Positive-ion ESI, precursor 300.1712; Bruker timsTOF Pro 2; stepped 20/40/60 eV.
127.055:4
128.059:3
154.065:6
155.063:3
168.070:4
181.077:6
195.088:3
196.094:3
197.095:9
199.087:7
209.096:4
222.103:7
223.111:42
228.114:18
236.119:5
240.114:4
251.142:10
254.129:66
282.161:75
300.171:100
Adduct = [M+H]+
Neutral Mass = 299.1634
Formula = C17H21N3O2
Precursor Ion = C17H22N3O2+
Smiles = OCCc1cccc(-c2cnc(N3CCCC(O)C3)nc2)c1
